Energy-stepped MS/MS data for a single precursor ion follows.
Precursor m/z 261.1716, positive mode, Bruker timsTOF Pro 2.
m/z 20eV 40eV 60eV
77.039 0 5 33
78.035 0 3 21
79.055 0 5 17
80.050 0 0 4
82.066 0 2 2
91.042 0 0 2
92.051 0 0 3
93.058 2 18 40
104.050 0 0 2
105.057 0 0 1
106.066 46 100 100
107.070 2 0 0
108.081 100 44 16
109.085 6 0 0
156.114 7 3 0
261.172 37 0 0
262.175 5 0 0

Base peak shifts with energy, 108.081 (C7H10N+) first, then 106.066 (C7H8N+) at the top of the ramp.
Which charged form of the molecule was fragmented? [M+H]+. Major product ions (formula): 108.081 C7H10N+; 106.066 C7H8N+; 93.058 C6H7N+; 79.055 C6H7+; 78.035 C5H4N+; 77.039 C6H5+. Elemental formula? C14H20N4O. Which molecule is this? (3aR,7aS)-1-methyl-5-[(2-methylpyridin-3-yl)methyl]-octahydro-1H-imidazo[4,5-c]pyridin-2-one. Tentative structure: Cc1ncccc1CN1CCC2C(C1)NC(=O)N2C.
